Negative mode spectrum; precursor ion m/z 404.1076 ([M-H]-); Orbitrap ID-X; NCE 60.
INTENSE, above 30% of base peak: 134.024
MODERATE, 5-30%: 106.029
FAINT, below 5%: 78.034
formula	C22H19N3O3S
precursor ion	C22H18N3O3S-
fragments	106.029 C6H4NO-; 78.034 C5H4N-
groups	amide, benzene ring, thiophene
smiles	Cc1ccccc1-c1nnc(COc2ccc(NC(=O)Cc3cccs3)cc2)o1
name	N-(4-{[5-(2-METHYLPHENYL)-1,3,4-OXADIAZOL-2-YL]METHOXY}PHENYL)-2-(THIOPHEN-2-YL)ACETAMIDE
